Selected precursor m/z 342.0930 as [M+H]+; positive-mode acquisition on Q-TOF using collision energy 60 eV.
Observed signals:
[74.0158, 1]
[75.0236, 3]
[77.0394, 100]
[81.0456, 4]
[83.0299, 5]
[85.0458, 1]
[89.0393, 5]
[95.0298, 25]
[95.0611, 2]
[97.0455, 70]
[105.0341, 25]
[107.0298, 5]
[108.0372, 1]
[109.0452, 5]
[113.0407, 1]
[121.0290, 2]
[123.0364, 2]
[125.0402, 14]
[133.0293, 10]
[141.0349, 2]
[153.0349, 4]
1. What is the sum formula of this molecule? C14H16FN3O4S
2. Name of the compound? 2-fluoro-5-methyl-3-{methyl[2-(1H-pyrazol-1-yl)ethyl]sulfamoyl}benzoic acid
3. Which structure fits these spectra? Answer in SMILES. CN(CCn1cccn1)S(=O)(=O)c1cc(C)cc(C(=O)O)c1F
